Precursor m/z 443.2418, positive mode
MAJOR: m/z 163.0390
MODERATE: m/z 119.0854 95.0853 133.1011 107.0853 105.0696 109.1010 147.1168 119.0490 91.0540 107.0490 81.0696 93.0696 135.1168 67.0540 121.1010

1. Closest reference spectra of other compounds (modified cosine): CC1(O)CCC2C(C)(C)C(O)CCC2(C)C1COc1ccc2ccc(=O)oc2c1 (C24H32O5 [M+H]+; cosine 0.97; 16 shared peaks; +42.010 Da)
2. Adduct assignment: [M+H]+
3. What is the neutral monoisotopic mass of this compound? 442.2355
4. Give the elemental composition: C26H34O6
5. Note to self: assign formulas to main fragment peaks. 163.0390 C9H7O3+; 119.0854 C9H11+; 95.0853 C7H11+
6. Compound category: Phenylpropanoids and polyketides > Coumarins and derivatives
7. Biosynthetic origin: Shikimates and Phenylpropanoids > Coumarins > Simple coumarins
8. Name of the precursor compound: 3-O-Acetylepisamarcandin
9. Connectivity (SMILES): CC(=O)OC1CCC2(C)C(COc3ccc4ccc(=O)oc4c3)C(C)(O)CCC2C1(C)C
10. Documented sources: Ferula sinkiangensis, Ferula kokanica, Ferula kelleri
11. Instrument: Orbitrap ID-X
12. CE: NCE 60
